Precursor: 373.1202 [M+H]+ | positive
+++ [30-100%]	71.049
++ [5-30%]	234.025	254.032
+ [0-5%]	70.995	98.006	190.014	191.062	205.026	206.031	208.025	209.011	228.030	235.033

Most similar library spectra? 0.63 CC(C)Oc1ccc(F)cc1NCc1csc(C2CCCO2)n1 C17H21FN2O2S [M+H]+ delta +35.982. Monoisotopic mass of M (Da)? 372.1119. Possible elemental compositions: C17H19F3N2O2S (+2.7 ppm), C12H20ClF3N6S (+5.0 ppm), C14H23F2O7P (-5.4 ppm), C19H18ClFN4O (-6.4 ppm), C13H15F3N8S (+9.9 ppm); 129 CHNOPSFCl formulas within 10 ppm. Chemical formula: C17H19F3N2O2S. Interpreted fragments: 254.032 C11H8F2N2OS+, 71.049 C4H7O+. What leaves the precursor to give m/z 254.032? C6H12FO. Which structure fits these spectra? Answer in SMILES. CCOc1ccc(C(F)(F)F)cc1NCc1csc(C2CCCO2)n1. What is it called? 2-ethoxy-N-{[2-(oxolan-2-yl)-1,3-thiazol-4-yl]methyl}-5-(trifluoromethyl)aniline. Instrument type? Bruker timsTOF Pro 2. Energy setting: 60 eV. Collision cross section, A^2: 179.3.
